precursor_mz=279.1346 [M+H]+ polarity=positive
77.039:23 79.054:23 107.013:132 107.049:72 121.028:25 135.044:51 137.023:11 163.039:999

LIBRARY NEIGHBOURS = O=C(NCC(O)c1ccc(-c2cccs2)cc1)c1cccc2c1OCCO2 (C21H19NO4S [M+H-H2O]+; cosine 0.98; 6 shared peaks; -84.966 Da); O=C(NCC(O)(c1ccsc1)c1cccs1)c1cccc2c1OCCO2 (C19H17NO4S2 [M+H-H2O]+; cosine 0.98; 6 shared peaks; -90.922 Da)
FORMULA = C14H18N2O4
FRAGMENTS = 163.039 C9H7O3+; 135.044 C8H7O2+; 107.049 C7H7O+; 107.013 C6H3O2+
NAME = 1-[4-(2,3-dihydro-1,4-benzodioxine-5-carbonyl)morpholin-2-yl]methanamine
SMILES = NCC1CN(C(=O)c2cccc3c2OCCO3)CCO1
INSTRUMENT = Bruker timsTOF Pro 2
COLLISION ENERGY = 40 eV
CCS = 161.0
